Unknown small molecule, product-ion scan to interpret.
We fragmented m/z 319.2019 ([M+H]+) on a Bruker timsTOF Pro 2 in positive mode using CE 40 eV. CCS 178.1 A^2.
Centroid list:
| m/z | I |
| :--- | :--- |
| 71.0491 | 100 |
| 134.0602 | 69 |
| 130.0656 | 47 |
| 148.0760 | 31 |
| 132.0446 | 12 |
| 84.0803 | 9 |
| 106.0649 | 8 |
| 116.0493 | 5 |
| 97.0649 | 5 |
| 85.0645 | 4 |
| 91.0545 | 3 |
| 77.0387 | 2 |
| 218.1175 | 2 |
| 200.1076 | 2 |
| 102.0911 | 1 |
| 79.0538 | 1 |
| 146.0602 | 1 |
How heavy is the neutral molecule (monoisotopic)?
318.1943
Precursor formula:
C18H27N2O3+
Neutral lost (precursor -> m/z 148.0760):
C9H17NO2
Formula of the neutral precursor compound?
C18H26N2O3
Key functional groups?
amide; alcohol; aniline nitrogen; benzene ring; pyrrolidine
Resolved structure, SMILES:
O=C(c1ccccc1NCCC1CCCO1)N1CCCC1CO
Known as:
[1-(2-{[2-(oxolan-2-yl)ethyl]amino}benzoyl)pyrrolidin-2-yl]methanol
